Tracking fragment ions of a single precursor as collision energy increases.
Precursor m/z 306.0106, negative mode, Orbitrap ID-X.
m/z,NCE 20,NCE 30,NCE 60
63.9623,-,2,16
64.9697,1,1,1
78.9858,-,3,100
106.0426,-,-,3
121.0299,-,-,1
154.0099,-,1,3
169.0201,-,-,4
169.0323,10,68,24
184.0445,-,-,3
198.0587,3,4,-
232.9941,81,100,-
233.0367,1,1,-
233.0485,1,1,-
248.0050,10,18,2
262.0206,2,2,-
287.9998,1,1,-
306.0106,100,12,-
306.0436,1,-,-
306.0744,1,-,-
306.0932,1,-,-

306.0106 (C10H12NO6S2-) is most intense at low collision energy but is overtaken by 78.9858 (CH3O2S-) at high collision energy.
adduct	[M-H]-
fragments	248.0050 C8H10NO4S2-; 232.9941 C8H9O4S2-; 169.0323 C8H9O2S-; 78.9858 CH3O2S-; 63.9623 O2S-
formula	C10H13NO6S2
smiles	C(=O)(O)CNS(=O)(=O)c1cc(S(C)(=O)=O)ccc1C
